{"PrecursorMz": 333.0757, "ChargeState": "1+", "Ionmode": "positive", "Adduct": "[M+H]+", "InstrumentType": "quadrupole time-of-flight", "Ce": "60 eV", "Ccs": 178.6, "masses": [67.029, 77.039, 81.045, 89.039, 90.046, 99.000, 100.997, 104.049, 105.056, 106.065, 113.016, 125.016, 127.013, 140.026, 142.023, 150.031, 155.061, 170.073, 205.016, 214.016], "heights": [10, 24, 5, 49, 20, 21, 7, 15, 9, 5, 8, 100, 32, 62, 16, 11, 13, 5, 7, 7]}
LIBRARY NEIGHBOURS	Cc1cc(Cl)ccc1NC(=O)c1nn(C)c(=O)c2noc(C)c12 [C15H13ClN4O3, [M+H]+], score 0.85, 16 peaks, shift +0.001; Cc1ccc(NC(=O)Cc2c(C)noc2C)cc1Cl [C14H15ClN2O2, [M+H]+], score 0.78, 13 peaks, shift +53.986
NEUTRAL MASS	332.0676
CANDIDATE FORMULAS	C12H22ClFO3S2 (+0.4 ppm), C15H13ClN4O3 (+2.4 ppm), C7H18Cl2N8OS (-5.1 ppm); 99 CHNOPSFCl formulas within 10 ppm
FORMULA	C15H13ClN4O3
FRAGMENTS	140.026 C7H7ClN+; 125.016 C7H6Cl+; 89.039 C7H5+
SMILES	Cc1c(Cl)cccc1NC(=O)c1nn(C)c(=O)c2noc(C)c12
